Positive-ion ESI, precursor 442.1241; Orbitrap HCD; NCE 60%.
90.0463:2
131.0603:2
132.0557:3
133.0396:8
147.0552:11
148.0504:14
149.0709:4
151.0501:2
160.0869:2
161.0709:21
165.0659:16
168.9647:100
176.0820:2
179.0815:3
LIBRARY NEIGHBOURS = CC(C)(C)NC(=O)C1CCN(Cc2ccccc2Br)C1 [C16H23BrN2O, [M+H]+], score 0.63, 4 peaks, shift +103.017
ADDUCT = [M+H]+
FORMULA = C21H24BrN5O
SMILES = c1cnc(N2CCCN(Cc3ccc(Br)cc3)CC2)c(-c2nc(CC)no2)c1
NAME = 1-[(4-BROMOPHENYL)METHYL]-4-[3-(3-ETHYL-1,2,4-OXADIAZOL-5-YL)PYRIDIN-2-YL]-1,4-DIAZEPANE
